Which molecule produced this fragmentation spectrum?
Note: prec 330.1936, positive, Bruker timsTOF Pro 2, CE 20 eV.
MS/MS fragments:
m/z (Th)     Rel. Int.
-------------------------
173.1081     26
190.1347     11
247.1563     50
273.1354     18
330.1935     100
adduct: [M+H]+
formula: C17H23N5O2
smiles: CCn1c(C(C)NC(=O)CNC(=O)NC2CC2)nc2ccccc21
name: 2-[(cyclopropylcarbamoyl)amino]-N-[1-(1-ethyl-1H-1,3-benzodiazol-2-yl)ethyl]acetamide
